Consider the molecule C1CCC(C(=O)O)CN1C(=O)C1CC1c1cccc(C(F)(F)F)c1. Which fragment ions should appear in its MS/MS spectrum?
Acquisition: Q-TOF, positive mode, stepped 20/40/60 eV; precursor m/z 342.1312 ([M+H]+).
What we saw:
84.081 30
112.076 35
115.055 10
116.062 16
127.055 11
130.087 70
144.058 55
145.045 17
159.042 6
164.044 12
165.051 44
185.058 19
193.047 77
195.042 55
213.053 100
223.049 14
282.109 3
296.126 20
324.122 83
342.132 98
Ion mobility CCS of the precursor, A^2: 174.0
